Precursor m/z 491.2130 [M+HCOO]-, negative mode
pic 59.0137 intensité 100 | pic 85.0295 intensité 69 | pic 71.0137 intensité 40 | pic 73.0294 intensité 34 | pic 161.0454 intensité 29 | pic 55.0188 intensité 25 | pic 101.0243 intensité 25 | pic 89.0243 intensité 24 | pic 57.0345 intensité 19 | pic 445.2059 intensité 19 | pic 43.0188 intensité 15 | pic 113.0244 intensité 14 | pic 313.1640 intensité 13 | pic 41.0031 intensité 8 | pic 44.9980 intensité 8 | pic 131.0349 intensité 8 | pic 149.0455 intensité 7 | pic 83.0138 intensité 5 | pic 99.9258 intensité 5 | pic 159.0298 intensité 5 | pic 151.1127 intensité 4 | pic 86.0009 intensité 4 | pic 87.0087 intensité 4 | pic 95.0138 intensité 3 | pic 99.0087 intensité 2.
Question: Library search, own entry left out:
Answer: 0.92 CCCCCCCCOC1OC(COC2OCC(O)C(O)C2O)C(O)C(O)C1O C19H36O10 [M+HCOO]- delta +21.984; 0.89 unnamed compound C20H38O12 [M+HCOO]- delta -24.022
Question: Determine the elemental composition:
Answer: C21H34O10
Question: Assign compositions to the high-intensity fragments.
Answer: 85.0295 C4H5O2-, 71.0137 C3H3O2-, 59.0137 C2H3O2-
Question: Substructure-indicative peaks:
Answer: 113.0244 = hexuronic-acid or hexose ring fragment; 59.0137 = acetate or sugar cross-ring ion
Question: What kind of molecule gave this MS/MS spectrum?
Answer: Lipids and lipid-like molecules > Prenol lipids > Terpene glycosides
Question: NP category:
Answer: Terpenoids; Monoterpenoids; Pinane monoterpenoids
Question: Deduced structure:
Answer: CC1(C)C2CC=C(COC3OC(COC4OCC(O)C(O)C4O)C(O)C(O)C3O)C1C2
Question: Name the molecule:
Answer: [(1S,5R)-6,6-Dimethylbicyclo[3.1.1]hept-2-en-2-yl]methyl 6-O-alpha-L-arabinopyranosyl-beta-D-glucopyranoside
Question: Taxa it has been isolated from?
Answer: Rhodiola sacra, Rhodiola chrysanthemifolia and others
Question: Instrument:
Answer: Orbitrap ID-X, MSn scans merged into one pseudo-MS2
Question: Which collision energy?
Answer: NCE 20/30/40/60 merged
